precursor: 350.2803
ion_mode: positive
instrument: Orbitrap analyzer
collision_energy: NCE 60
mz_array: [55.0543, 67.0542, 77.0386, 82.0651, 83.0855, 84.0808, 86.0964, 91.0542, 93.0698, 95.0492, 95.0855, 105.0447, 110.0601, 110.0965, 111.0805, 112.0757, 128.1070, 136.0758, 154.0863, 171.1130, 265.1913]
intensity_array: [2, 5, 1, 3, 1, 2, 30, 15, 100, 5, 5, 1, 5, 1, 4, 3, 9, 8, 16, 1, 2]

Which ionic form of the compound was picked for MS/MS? [M+H]+
Formula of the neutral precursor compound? C20H35N3O2
Translate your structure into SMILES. N1(C2(CNC(=O)N3C4CCC3CC(O)C4)CCCCC2)CCCCC1
